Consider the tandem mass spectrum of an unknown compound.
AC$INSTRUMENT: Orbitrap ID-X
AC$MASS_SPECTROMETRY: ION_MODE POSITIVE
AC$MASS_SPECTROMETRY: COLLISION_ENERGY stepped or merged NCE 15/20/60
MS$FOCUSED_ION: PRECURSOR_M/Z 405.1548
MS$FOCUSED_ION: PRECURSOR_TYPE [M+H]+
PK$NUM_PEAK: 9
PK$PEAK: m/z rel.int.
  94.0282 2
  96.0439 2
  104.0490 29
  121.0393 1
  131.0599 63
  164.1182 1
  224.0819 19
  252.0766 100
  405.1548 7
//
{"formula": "C22H20N4O4", "smiles": "COc1ccc(OC)c(NC(=O)Cn2cccc2-c2nnc(-c3ccccc3)o2)c1", "name": "N-(2,5-dimethoxyphenyl)-2-[2-(5-phenyl-1,3,4-oxadiazol-2-yl)-1H-pyrrol-1-yl]acetamide"}
